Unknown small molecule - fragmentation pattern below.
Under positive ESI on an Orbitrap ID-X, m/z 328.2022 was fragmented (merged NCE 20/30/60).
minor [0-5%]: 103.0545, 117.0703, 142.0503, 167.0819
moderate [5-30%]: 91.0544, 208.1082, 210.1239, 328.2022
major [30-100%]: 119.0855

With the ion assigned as [M+H]+, the free molecule has mass 328.2022 - 1.0073 = 327.1949.
My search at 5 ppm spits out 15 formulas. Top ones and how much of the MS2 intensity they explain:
C19H25N3O2 +0.8 ppm, 98%
C16H26FN3O3 -2.7 ppm, 100%
C17H30NO3P -4.3 ppm, 88%
Fragment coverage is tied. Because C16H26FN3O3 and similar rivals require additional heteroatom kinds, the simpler C19H25N3O2 is chosen (+0.8 ppm; RDBE 9).
Explaining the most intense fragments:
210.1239 C10H16N3O2+, loss of C9H10
208.1082 C10H14N3O2+, loss of C9H12
119.0855 C9H11+, loss of C10H15N3O2
117.0703 C9H9+, loss of C10H17N3O2
91.0544 C7H7+, loss of C12H19N3O2; benzyl/tropylium
Fragment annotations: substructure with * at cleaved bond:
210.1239 *N1CCN(C(=O)c2nc(C)oc2C)CC1
208.1082 *N1CCN(C(=O)c2nc(C)oc2C)CC1
119.0855 *Cc1ccc(C)c(C)c1
117.0703 *Cc1ccc(C)c(C)c1
Name: 1-(2,5-DIMETHYL-1,3-OXAZOLE-4-CARBONYL)-4-[(3,4-DIMETHYLPHENYL)METHYL]PIPERAZINE; Formula: C19H25N3O2; SMILES: Cc1nc(C(=O)N2CCN(Cc3ccc(C)c(C)c3)CC2)c(C)o1
